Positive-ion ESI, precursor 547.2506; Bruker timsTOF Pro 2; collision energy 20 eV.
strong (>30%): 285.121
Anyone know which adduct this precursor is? [2M+Na]+
Which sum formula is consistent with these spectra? C14H18N2O3
